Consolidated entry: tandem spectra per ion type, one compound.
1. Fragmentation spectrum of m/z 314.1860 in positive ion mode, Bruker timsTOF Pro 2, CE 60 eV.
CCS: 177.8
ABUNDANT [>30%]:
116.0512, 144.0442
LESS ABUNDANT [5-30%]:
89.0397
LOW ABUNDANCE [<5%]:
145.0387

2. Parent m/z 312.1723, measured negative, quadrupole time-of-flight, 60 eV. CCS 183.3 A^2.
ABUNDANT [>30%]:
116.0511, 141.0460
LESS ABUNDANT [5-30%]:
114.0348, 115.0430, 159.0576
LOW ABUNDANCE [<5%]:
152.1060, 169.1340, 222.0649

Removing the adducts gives 313.1787 from 314.1860 as [M+H]+, 313.1796 from 312.1723 as [M-H]-.
Neutral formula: C18H23N3O2
What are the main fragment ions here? from the [M+H]+ precursor, 144.0442 C9H6NO+, 116.0512 C8H6N+, 89.0397 C7H5+
Structure, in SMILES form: CCNC(=O)C1(NC(=O)c2ccc3cc[nH]c3c2)CCCCC1
